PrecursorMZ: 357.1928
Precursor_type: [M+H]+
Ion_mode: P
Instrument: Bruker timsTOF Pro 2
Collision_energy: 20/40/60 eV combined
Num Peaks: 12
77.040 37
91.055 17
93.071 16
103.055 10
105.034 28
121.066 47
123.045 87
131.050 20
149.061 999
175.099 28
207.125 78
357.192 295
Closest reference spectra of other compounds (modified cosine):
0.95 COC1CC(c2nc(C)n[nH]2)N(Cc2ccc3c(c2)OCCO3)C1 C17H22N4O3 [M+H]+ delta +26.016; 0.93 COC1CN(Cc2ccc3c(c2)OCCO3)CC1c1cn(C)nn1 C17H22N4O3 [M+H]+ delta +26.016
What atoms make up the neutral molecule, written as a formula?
C19H24N4O3
Major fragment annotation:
207.125 C10H15N4O+; 149.061 C9H9O2+; 123.045 C7H7O2+; 121.066 C8H9O+; 77.040 C6H5+
Annotated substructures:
methoxy, tertiary amine, benzene ring, pyrrolidine
Q: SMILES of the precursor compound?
COC1CC(c2nc(C3CC3)n[nH]2)N(Cc2ccc3c(c2)OCCO3)C1
